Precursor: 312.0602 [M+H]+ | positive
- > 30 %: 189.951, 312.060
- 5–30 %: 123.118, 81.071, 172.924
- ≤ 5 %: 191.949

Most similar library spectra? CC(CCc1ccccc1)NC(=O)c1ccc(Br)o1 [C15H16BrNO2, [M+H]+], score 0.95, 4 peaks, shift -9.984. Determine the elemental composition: C14H18BrNO2. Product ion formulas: 189.951 C5H5BrNO2+; 123.118 C9H15+; 81.071 C6H9+. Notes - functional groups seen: amide, furan, aryl bromide. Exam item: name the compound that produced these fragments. N-(1-{bicyclo[2.2.1]heptan-2-yl}ethyl)-5-bromofuran-2-carboxamide. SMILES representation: C12CCC(C1)CC2C(C)NC(=O)c1ccc(Br)o1. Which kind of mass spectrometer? Bruker timsTOF Pro 2. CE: 20 eV. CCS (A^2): 166.9.
